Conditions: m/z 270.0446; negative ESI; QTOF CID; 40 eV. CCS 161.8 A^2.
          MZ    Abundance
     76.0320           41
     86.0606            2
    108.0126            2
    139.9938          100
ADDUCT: [M-H]-
FORMULA: C11H13NO5S
PRECURSOR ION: C11H12NO5S-
SMILES: CN(C)C(=O)CS(=O)(=O)c1ccc(C(=O)O)cc1
NAME: 4-[(dimethylcarbamoyl)methanesulfonyl]benzoic acid
